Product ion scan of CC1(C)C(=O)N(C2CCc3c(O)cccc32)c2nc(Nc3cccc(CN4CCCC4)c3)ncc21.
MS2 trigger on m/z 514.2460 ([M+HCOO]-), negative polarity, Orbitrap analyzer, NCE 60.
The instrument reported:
(44.9980 5)
(131.0500 32)
(266.1161 29)
(298.1061 3)
(321.1579 22)
(336.1811 100)
